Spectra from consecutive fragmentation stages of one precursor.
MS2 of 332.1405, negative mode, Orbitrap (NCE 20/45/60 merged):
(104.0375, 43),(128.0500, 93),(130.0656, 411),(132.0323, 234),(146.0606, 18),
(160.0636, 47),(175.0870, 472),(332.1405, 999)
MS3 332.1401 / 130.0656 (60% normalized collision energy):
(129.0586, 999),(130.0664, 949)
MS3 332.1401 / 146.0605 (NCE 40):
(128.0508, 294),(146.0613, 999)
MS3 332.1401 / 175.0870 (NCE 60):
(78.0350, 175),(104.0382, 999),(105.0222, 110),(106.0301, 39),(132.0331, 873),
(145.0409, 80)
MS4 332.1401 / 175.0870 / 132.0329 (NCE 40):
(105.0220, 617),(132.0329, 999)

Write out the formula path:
C20H18N3O2-, minus C11H10N2O2 gives C9H8N-
C20H18N3O2-, minus C11H10N2O gives C9H8NO-
C20H18N3O2-, minus C10H7NO gives C10H11N2O-, minus C3H7 gives C7H4N2O-
Adduct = [M-H]-
Formula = C20H19N3O2
Smiles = CC(C)c1nc2cc(NC(=O)Cc3c[nH]c4ccccc34)ccc2o1
